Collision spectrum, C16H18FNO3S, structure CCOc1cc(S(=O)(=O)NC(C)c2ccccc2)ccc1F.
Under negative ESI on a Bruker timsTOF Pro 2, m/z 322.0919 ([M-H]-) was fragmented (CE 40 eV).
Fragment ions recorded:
| m/z | rel. int. | ion |
|---|---|---|
| 63.962 | 4 | O2S- |
| 77.967 | 10 | NO2S- |
| 110.018 | 75 | C6H3FO- |
| 118.067 | 36 | C8H8N- |
| 126.013 | 96 |  |
| 139.057 | 94 | C8H8FO- |
| 173.979 | 72 |  |
| 203.019 | 89 | C8H8FO3S- |
| 214.067 | 100 |  |
| 278.030 | 64 | C13H9FNO3S- |
Ion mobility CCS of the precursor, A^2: 173.0
